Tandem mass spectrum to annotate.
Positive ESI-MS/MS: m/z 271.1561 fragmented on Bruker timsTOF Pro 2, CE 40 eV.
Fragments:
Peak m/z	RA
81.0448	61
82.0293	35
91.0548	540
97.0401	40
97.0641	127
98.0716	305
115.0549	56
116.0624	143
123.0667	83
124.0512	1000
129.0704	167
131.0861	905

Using [M+H]+, the arithmetic 271.1561 - 1.0073 gives 270.1488 Da for M.
16 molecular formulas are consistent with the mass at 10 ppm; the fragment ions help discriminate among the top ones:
C12H19FN4O2 -1.4 ppm, 94%
C15H18N4O +2.8 ppm, 100%
C8H15FN10 +8.5 ppm, 69%
C12H22N4OS -9.7 ppm, 94%
Final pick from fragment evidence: C15H18N4O, at +2.8 ppm, RDBE 9.
Main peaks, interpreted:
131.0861 C10H11+, loss of C5H8N4O
129.0704 C10H9+, loss of C5H10N4O
124.0512 C5H6N3O+, loss of C10H13N
123.0667 C5H7N4+, loss of C10H12O
116.0624 C9H8+, loss of C6H11N4O
98.0716 C4H8N3+, loss of C11H11NO
91.0548 C7H7+, loss of C8H12N4O; benzyl/tropylium
Fragments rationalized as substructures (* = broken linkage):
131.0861 *CC1CCc2ccccc21
129.0704 *CC1CCc2ccccc21
124.0512 *C(=O)c1cnn(C)c1N
116.0624 *C1CCc2ccccc21
The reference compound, c1cccc2c1C(CNC(=O)c1cnn(C)c1N)CC2, has the formula C15H18N4O.
